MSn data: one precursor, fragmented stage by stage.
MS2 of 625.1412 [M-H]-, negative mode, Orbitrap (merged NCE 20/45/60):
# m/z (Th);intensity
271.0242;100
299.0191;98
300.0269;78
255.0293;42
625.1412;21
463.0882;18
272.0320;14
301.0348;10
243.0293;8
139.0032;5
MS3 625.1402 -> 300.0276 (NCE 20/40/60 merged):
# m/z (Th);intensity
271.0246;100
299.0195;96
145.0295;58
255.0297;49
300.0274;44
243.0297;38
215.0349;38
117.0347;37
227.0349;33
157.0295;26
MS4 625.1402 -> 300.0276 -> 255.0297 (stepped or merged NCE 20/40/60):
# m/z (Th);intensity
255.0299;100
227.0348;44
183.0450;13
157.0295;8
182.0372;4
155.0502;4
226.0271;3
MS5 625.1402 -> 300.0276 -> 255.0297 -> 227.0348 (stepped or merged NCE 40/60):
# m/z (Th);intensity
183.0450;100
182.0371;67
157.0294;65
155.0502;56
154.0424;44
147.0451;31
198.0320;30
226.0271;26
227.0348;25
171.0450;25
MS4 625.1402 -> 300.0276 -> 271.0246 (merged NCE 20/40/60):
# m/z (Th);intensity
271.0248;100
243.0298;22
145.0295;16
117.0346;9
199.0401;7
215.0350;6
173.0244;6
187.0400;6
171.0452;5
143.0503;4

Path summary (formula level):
C27H29O17- -(C12H21O10)-> C15H8O7- -(CHO2)-> C14H7O5- -(CO)-> C13H7O4-
C27H29O17- -(C12H21O10)-> C15H8O7- -(CHO)-> C14H7O6-
Q: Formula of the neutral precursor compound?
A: C27H30O17
Q: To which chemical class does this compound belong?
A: Phenylpropanoids and polyketides / Flavonoids
Q: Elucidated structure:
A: O=c1c(OC2OC(CO)C(O)C(O)C2O)c(-c2ccc(O)cc2)oc2c(OC3OC(CO)C(O)C(O)C3O)c(O)cc(O)c12
Q: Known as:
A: Linocinamarin
Q: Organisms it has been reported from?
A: Rhodiola rosea
